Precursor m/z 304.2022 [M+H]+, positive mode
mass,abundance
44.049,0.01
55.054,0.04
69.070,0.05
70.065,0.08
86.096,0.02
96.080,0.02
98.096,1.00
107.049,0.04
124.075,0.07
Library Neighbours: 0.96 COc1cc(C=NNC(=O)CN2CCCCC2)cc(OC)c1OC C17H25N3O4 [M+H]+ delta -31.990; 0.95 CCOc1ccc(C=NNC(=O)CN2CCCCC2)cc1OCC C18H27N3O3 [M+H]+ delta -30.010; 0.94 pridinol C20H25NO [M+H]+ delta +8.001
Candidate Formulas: C17H25N3O2 (+0.8 ppm), C10H25N9S (-1.4 ppm), C14H26FN3O3 (-3.0 ppm), C12H26ClN7 (+3.6 ppm), C15H30NO3P (-4.6 ppm)
Formula: C17H25N3O2
Precursor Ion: C17H26N3O2+
Fragments: 124.075 C7H10NO+, 98.096 C6H12N+, 70.065 C4H8N+, 69.070 C5H9+, 55.054 C4H7+
Rdbe: 7
Smiles: CCCOc1ccc(C=NNC(=O)CN2CCCCC2)cc1
Instrument: Orbitrap ID-X
Collision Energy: 60% (normalized)
